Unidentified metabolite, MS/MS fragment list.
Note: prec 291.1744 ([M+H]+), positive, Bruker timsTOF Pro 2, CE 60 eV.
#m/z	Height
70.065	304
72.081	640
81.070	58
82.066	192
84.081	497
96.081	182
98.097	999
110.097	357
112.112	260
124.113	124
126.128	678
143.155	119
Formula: C13H26N2O3S
Groups: tertiary amine, sulfonamide, piperidine
Smiles: CCN1CCCC(CNS(=O)(=O)C2CCOC2C)C1
